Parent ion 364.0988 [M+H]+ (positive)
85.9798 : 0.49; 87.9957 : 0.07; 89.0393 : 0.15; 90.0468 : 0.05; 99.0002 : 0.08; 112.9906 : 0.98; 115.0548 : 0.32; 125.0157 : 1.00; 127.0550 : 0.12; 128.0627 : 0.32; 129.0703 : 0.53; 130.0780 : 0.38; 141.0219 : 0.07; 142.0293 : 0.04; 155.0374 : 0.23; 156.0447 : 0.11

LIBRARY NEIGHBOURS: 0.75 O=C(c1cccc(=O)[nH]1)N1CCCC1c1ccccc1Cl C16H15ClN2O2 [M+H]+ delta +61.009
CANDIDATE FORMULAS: C8H20Cl2FN9S (-2.3 ppm), C18H19Cl2N3O (+2.8 ppm), C11H21ClF2N3O4P (-3.0 ppm), C11H16Cl2FN9 (+7.0 ppm); 107 CHNOPSFCl formulas within 10 ppm
FORMULA: C18H19Cl2N3O
FRAGMENTS: 130.0780 C10H10+; 129.0703 C10H9+; 128.0627 C10H8+; 125.0157 C7H6Cl+; 112.9906 C4H2ClN2+
DIAGNOSTIC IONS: 125.0157 = chlorobenzyl
SMILES: CC(C)c1ncc(Cl)c(C(=O)N2CC(Cc3ccccc3Cl)C2)n1
INSTRUMENT: Bruker timsTOF Pro 2
COLLISION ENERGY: 60 eV
CCS: 179.8
